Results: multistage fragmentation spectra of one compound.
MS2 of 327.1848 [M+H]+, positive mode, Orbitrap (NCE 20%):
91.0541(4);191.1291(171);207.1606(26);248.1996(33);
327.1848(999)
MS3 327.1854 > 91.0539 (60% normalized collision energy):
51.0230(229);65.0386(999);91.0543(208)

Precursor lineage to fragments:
C15H27N4O2S+ -(C8H20N4O2S)-> C7H7+
Question: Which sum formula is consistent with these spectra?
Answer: C15H26N4O2S
Question: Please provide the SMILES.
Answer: C=CCn1c(CS(C)(=O)=O)nnc1N1CCC(C(C)(C)C)C1
